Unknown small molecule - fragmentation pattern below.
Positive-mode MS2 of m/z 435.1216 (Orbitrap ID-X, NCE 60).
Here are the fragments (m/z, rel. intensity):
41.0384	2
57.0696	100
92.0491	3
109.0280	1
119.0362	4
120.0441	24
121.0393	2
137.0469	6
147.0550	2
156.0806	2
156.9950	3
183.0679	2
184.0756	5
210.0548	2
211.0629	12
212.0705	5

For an [M+H]+ ion, the uncharged species has mass 435.1216 - 1.0073 = 434.1143 Da.
Elemental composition C20H22N2O7S (-1.0 ppm, RDBE 11), picked from 141 formulas within 5 ppm.
Can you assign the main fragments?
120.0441 C7H6NO+, loss of C13H17NO6S
119.0362 C7H5NO+, loss of C13H18NO6S
92.0491 C6H6N+, loss of C14H17NO7S
57.0696 C4H9+, loss of C16H14N2O7S; butyl cation
Name: Sivelestat; Formula: C20H22N2O7S; SMILES: CC(C)(C)C(=O)Oc1ccc(S(=O)(=O)Nc2ccccc2C(=O)NCC(=O)O)cc1
What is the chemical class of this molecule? Benzene and substituted derivatives / Benzoic acids and derivatives
